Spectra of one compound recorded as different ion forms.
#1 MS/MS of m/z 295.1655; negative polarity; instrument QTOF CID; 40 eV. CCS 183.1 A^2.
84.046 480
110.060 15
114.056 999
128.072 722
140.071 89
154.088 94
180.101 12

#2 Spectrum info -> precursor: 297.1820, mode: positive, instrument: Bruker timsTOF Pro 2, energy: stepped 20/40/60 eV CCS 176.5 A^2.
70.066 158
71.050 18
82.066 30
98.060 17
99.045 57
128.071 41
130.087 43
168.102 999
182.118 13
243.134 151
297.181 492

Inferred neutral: 296.1728 from 295.1655 as [M-H]-; 296.1747 from 297.1820 as [M+H]+
{"formula": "C15H24N2O4", "fragments": "from the [M+H]+ precursor, 243.134 C11H19N2O4+; 168.102 C9H14NO2+; 130.087 C6H12NO2+; 99.045 C5H7O2+; 70.066 C4H8N+", "smiles": "O=C(O)CN(CC1CC1)C1CC(NC(=O)C2CCOC2)C1"}
